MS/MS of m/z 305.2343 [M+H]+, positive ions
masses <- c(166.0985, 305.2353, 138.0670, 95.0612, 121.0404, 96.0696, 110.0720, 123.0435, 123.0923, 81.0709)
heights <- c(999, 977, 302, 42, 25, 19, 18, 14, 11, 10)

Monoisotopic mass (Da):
304.2263
So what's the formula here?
C17H28N4O
In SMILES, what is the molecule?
CCn1nc(C)c(NC(=O)NC2CC2C2CCCCC2)c1C
Instrument:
Bruker timsTOF Pro 2
Energy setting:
stepped 20/40/60 eV
CCS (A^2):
183.9
